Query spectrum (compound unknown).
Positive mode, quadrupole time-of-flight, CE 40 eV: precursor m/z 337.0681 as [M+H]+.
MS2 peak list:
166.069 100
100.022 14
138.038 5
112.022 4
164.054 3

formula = C15H16N2O3S2
smiles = Cc1csc(C2(NC(=O)c3ccc(C(=O)O)s3)CCCC2)n1
name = 5-{[1-(4-methyl-1,3-thiazol-2-yl)cyclopentyl]carbamoyl}thiophene-2-carboxylic acid
